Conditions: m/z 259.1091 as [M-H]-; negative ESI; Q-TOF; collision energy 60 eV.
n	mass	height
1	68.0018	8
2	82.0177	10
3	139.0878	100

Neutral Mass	260.1161
Formula	C14H16N2O3
Fragments	139.0878 C7H11N2O-; 82.0177 C3H2N2O-; 68.0018 C2N2O-
Smiles	n1oc(CC(C)(C)C)nc1-c1cccc(C(=O)O)c1
